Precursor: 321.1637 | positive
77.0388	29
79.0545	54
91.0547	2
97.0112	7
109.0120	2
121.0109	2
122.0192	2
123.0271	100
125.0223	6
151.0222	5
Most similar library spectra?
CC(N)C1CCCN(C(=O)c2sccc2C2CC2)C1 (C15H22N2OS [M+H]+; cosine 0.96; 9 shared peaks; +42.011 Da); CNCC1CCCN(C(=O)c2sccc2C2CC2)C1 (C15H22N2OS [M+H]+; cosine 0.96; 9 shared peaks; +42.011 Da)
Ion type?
[M+H]+
Give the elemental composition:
C17H24N2O2S
MS2 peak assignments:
151.0222 C8H7OS+, 123.0271 C7H7S+, 97.0112 C5H5S+
double_bond_equivalents:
7
Structure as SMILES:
CC(C)C(=O)NC1CCN(C(=O)c2sccc2C2CC2)CC1
Instrument:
Bruker timsTOF Pro 2
Which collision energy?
60 eV
CCS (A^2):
175.9
